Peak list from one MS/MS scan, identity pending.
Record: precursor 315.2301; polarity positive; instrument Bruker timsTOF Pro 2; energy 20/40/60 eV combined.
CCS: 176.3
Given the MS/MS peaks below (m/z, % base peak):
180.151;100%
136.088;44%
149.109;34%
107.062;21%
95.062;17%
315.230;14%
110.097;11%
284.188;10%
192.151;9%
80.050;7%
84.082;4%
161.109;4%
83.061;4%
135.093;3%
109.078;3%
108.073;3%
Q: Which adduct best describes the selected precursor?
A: [M+H]+
Q: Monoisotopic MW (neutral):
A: 314.2219
Q: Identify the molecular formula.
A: C17H26N6
Q: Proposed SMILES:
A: Cc1cnc(C)c(NCC2CCCN(C)C2c2ccnn2C)n1
